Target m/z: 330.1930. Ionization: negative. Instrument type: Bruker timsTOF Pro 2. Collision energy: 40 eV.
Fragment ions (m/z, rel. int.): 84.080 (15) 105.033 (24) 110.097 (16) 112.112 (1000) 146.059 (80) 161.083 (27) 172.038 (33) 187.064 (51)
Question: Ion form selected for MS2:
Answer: [M-H]-
Question: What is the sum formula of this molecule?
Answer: C17H25N5O2
Question: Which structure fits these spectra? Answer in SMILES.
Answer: Cc1nn(C)c2ncc(NC(=O)N3CCCOC(C(C)C)C3)cc12
